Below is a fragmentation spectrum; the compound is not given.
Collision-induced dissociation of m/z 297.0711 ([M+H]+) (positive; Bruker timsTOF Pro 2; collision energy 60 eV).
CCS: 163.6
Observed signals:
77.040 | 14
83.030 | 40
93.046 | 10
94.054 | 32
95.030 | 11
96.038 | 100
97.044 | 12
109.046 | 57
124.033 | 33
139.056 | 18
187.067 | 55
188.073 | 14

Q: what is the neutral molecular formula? C13H13FN2O3S. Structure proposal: COc1ccc(S(=O)(=O)Nc2ccccn2)c(C)c1F.
